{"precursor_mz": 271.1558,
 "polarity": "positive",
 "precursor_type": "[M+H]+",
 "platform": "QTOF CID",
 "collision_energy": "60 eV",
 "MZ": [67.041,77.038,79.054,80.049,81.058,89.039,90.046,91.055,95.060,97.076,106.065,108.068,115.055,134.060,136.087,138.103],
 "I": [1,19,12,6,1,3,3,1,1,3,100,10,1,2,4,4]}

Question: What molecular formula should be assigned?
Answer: C15H18N4O
Question: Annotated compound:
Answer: 4-{[(2,6-dimethylpyrimidin-4-yl)(methyl)amino]methyl}benzamide
Question: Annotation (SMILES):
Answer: Cc1nc(C)cc(N(C)Cc2ccc(C(N)=O)cc2)n1
